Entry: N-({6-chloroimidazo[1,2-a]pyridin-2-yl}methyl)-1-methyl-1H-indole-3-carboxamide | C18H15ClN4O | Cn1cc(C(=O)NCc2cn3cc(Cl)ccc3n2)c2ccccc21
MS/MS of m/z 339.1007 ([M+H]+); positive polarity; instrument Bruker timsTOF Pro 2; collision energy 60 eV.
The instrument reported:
Intense [over 30%] at m/z 158.061 [C10H8NO+]; 130.066 [C9H8N+]; 103.055.
Moderate [5 to 30%] at m/z 128.050 [C9H6N+]; 77.039 [C6H5+].
Faint [up to 5%] at m/z 139.006.
Ion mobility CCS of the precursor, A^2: 183.8
